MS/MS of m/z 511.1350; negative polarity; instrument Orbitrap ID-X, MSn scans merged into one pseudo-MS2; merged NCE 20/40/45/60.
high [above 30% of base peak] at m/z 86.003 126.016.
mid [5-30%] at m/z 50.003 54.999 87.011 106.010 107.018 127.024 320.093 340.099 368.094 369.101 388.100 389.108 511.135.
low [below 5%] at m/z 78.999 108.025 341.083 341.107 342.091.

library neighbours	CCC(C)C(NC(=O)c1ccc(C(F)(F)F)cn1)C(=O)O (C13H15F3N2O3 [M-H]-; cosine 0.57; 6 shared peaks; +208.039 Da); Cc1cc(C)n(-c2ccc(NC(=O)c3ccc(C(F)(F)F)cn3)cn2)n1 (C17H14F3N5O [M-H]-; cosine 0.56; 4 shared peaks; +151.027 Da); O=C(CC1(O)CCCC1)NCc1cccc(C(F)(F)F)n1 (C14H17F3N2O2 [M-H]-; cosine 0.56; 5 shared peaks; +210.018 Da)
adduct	[M-H]-
neutral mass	512.1442
candidate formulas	C22H30ClN4O4PS (+1.7 ppm), C27H27ClFN2O3P (-1.8 ppm), C24H22F2N6O3S (-3.8 ppm); 261 CHNOPSFCl formulas within 5 ppm
formula	C24H22F2N6O3S
class	Organooxygen compounds / Carbonyl compounds
smiles	CCN(C)S(=O)(=O)Nc1ccc(F)c(C(=O)c2c[nH]c3ncc(-c4cnc(C5CC5)nc4)cc23)c1F
